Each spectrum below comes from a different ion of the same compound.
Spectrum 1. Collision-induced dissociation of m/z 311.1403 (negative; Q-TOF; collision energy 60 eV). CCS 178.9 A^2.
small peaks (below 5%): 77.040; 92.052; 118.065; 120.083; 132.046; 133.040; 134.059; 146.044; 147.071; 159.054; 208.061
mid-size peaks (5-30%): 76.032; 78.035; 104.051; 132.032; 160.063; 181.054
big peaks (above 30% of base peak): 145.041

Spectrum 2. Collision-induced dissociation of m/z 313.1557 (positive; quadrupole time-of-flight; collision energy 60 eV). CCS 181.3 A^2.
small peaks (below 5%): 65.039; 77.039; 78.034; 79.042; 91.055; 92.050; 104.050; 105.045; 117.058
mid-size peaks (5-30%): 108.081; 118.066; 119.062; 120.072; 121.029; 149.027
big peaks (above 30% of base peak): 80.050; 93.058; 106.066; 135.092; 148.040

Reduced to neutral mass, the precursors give 312.1476 from 311.1403 as [M-H]-; 312.1484 from 313.1557 as [M+H]+.
1. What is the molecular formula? C18H20N2O3
2. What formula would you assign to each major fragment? from the [M+H]+ precursor, 148.040 C8H6NO2+; 135.092 C8H11N2+; 106.066 C7H8N+; 93.058 C6H7N+; 80.050 C5H6N+
3. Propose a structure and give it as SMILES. CCC(c1ccncc1)N(CC)C(=O)c1cccc(C(=O)O)c1
